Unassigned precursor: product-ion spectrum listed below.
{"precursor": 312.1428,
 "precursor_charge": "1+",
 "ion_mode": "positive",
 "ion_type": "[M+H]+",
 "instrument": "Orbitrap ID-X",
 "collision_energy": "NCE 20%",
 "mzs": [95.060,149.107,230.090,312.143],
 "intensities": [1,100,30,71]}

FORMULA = C14H16F3N5
SMILES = Cn1cc(C2CCCCN2c2cc(C(F)(F)F)ncn2)cn1
